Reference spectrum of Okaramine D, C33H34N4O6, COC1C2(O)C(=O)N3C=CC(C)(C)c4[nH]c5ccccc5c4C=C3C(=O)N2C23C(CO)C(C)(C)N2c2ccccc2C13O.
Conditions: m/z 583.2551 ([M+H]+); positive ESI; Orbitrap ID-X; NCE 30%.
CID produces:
mz 350.1494 intens 1.00 = C20H20N3O3+; mz 186.0912 intens 0.58 = C12H12NO+; mz 334.1184 intens 0.29 = C19H16N3O3+; mz 216.1018 intens 0.26 = C13H14NO2+; mz 198.0912 intens 0.21 = C13H12NO+; mz 170.0964 intens 0.21 = C12H12N+; mz 479.1707 intens 0.17 = C28H23N4O4+; mz 349.1413 intens 0.16; mz 158.0598 intens 0.12 = C10H8NO+; mz 176.0708 intens 0.11 = C10H10NO2+; mz 294.0874 intens 0.09 = C16H12N3O3+; mz 323.1384 intens 0.08 = C19H19N2O3+; mz 547.2323 intens 0.08 = C33H31N4O4+; mz 525.2123 intens 0.08 = C30H29N4O5+; mz 322.1179 intens 0.06 = C18H16N3O3+; mz 565.2402 intens 0.06; mz 144.0807 intens 0.05 = C10H10N+; mz 348.1338 intens 0.05 = C20H18N3O3+; mz 244.1332 intens 0.05 = C15H18NO2+; mz 158.0959 intens 0.04 = C11H12N+
